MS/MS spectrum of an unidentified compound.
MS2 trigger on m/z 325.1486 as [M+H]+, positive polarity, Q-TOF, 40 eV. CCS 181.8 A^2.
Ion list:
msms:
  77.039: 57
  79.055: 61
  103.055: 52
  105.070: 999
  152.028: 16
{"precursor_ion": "C18H21N4S+", "diagnostic_ions": "77.039 = phenyl", "formula": "C18H20N4S", "rdbe": "11", "groups": "tertiary amine, aniline nitrogen, benzene ring, pyridine, piperazine, thiazole", "smiles": "Cc1ccccc1CN1CCN(c2nc3cccnc3s2)CC1"}
